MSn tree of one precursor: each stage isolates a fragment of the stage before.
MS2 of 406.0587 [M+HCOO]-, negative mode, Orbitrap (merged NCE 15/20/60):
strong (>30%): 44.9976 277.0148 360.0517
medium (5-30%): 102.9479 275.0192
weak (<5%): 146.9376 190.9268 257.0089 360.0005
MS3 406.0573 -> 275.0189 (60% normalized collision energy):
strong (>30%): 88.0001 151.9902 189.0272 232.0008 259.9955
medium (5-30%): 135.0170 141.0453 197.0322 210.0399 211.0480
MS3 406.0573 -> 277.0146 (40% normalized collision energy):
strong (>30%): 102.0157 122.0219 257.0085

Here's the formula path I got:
C16H13ClF4N3O3- -(C5H7NO3)-> C11H6ClF4N2-
Formula: C15H12ClF4N3O
What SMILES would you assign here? Cn1cc(C(F)(F)F)nc1-c1cc(C(=O)NC2CC2)c(Cl)cc1F
